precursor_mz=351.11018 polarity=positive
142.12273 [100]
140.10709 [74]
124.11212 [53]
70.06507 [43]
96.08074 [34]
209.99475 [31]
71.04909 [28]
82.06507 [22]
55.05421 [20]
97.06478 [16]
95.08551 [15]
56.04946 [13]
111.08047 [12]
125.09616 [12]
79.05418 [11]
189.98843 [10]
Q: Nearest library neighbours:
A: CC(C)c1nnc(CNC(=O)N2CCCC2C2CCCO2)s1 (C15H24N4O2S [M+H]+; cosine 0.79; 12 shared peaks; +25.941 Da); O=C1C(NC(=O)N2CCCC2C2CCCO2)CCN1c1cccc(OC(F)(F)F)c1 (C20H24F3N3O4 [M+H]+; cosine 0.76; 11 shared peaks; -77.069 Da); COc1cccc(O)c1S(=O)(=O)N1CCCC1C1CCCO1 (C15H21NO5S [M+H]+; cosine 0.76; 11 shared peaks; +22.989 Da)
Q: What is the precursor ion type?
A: [M+H]+
Q: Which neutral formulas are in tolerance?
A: C14H23Cl2F3O2 (+0.5 ppm), C16H19N2O5P (-0.7 ppm), C12H24F2O5S2 (-1.2 ppm), C13H17F3N4O2S (+1.3 ppm); 46 CHNOPSFCl formulas within 5 ppm
Q: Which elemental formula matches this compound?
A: C13H17F3N4O2S
Q: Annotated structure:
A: FC(F)(F)Cc1nnc(NC(=O)N2CCCC2C2CCCO2)s1
Q: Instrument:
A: Orbitrap ID-X
Q: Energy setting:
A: 60% (normalized)
